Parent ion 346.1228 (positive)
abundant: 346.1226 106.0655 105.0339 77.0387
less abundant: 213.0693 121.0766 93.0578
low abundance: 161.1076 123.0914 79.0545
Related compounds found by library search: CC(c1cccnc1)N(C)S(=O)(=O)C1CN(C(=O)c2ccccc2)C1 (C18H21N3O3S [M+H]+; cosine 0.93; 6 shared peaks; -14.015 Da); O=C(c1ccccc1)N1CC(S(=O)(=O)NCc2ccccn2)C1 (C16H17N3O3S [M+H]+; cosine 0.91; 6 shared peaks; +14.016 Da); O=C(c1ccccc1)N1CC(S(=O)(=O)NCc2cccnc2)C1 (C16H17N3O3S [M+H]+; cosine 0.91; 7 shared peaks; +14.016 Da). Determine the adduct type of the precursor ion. [M+H]+. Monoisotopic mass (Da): 345.1147. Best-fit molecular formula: C17H19N3O3S. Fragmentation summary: 106.0655 C7H8N+, 105.0339 C7H5O+, 77.0387 C6H5+. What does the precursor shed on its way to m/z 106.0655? C10H12N2O3S. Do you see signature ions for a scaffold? 105.0339 = benzoyl, 77.0387 = phenyl. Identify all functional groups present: amide, sulfonamide, benzene ring, pyridine. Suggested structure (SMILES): Cc1ccc(CNS(=O)(=O)C2CN(C(=O)c3ccccc3)C2)cn1. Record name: 1-benzoyl-N-[(6-methylpyridin-3-yl)methyl]azetidine-3-sulfonamide. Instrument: Bruker timsTOF Pro 2. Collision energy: 20/40/60 eV combined. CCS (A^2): 175.8.
